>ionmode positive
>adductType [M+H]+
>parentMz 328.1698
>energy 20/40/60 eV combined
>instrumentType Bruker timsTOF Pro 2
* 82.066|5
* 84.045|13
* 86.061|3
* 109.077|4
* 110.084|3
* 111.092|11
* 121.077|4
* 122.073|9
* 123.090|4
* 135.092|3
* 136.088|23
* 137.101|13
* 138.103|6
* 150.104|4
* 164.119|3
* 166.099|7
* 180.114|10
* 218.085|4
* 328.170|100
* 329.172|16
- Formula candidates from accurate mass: C15H25N3O3S (+2.6 ppm), C11H24F2N5O2P (-3.2 ppm), C16H18FN7 (+5.4 ppm), C14H28Cl2FN3 (-5.8 ppm), C12H27Cl2N5O (+10.0 ppm); 35 CHNOPSFCl formulas within 10 ppm
- What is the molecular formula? C15H25N3O3S
- Product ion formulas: 136.088 C7H10N3+; 111.092 C6H11N2+; 84.045 C4H6NO+
- Which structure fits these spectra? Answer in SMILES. Cc1nn(C)c(C)c1C1COCCN1S(=O)(=O)CCC1CC1
